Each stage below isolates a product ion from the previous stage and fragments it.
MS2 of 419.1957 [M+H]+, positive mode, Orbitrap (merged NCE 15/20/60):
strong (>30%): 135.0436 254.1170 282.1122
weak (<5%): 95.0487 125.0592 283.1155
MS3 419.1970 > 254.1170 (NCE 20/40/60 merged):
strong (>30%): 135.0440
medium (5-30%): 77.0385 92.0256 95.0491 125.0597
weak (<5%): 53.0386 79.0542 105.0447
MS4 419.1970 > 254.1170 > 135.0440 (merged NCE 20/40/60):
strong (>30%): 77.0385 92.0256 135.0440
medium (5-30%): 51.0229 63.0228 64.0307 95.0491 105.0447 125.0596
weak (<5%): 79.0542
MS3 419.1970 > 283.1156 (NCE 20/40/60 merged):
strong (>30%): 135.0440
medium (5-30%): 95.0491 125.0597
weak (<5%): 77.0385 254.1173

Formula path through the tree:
C25H27N2O4+ -(C9H11NO2)-> C16H16NO2+ -(C8H9N)-> C8H7O2+
Q: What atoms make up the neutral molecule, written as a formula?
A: C25H26N2O4
Q: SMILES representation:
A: CCOc1ccc(NC(=O)C(Cc2ccccc2)NC(=O)c2ccc(OC)cc2)cc1
